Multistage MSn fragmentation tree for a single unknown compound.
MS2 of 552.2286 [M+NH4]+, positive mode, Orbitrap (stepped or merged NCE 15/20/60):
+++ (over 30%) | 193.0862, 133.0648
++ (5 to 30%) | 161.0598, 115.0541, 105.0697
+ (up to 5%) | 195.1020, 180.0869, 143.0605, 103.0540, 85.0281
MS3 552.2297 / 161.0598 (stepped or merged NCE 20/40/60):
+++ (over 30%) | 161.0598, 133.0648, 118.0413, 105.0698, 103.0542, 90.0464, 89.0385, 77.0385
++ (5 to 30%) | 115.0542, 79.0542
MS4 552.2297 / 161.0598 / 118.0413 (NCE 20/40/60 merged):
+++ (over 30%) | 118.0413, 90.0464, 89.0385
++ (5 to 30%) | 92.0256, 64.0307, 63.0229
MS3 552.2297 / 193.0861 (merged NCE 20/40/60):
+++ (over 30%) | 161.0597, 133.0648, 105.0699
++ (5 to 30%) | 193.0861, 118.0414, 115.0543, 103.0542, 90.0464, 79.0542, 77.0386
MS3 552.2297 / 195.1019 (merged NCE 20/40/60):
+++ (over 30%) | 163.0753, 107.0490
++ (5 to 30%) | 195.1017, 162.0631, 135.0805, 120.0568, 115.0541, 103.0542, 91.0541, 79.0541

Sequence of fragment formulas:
C23H38NO14+, minus C13H29NO12 gives C10H9O2+, minus C2H3O gives C8H6O+
C23H38NO14+, minus C12H25NO11 gives C11H13O3+
C23H38NO14+, minus C12H23NO11 gives C11H15O3+
{"formula": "C23H34O14", "class": "Carbohydrates and carbohydrate conjugates", "smiles": "COc1cc(C=CCOC2OC(CO)C(O)C(O)C2O)cc(OC)c1OC1OC(CO)C(O)C(O)C1O", "name": "Isosyringinoside"}
